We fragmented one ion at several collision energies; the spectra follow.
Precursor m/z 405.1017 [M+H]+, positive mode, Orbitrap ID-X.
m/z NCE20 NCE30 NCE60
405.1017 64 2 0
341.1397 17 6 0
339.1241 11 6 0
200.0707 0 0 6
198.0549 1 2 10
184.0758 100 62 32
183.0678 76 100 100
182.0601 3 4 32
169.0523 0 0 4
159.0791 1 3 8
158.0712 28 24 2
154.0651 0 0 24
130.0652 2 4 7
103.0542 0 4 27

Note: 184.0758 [C12H10NO+] is the top peak at low CE, replaced by 183.0678 [C12H9NO+] once the energy is high.
Top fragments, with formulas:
184.0758 C12H10NO+; 183.0678 C12H9NO+; 182.0601 C12H8NO+; 158.0712 C9H8N3+; 154.0651 C11H8N+
Formula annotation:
C21H16N4O3S
Canonical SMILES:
CN1C(=O)c2cccc3c(S(=O)(=O)Nc4cc(-c5ccccc5)[nH]n4)ccc1c23
